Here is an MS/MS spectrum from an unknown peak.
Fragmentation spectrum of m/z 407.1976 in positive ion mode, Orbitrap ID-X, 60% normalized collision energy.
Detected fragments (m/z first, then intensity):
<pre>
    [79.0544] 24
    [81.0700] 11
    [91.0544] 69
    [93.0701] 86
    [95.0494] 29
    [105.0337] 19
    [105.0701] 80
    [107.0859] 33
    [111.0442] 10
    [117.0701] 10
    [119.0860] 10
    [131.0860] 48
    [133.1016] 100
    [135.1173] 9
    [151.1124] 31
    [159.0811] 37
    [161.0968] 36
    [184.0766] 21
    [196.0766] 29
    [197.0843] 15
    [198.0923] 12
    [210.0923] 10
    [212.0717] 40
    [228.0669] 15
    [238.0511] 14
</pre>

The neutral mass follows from [M+H]+ as 407.1976 - 1.0073 = 406.1903 Da.
There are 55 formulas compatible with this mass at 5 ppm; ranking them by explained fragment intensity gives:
C17H26N8O2S +0.9 ppm, 100%
C15H28FN6O4P +2.4 ppm, 100%
C24H26N2O4 +2.6 ppm, 100%
C21H27FN2O5 -0.2 ppm, 98%
Parsimony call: C24H26N2O4 (+2.6 ppm, RDBE 13) beats C17H26N8O2S, which covers the fragments equally but needs more heteroatom kinds.
Sub-formulas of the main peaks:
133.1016 C10H13+, loss of C14H14N2O4
131.0860 C10H11+, loss of C14H16N2O4
105.0701 C8H9+, loss of C16H18N2O4
93.0701 C7H9+, loss of C17H18N2O4
91.0544 C7H7+, loss of C17H20N2O4
For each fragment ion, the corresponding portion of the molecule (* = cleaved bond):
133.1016 *C12CC3CC(C1)CC(*)(C3)C2
131.0860 *C12CC3CC(C1)CC(*)(C3)C2
It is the C24H26N2O4 compound drawn as NC(=O)c1cccc(Oc2ccc(NC(=O)C34CC5CC(CC(O)(C5)C3)C4)cc2)c1.
